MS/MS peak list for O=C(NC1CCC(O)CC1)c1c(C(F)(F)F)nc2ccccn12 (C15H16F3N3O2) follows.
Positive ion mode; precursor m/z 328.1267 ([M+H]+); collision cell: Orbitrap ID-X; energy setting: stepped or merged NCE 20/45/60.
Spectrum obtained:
81.0696=2 C6H9+
167.0414=100 C8H5F2N2+
170.0348=6 C9H4N3O+
185.0520=10
187.0477=71 C8H6F3N2+
230.0536=7 C9H7F3N3O+
328.1267=69 C15H17F3N3O2+
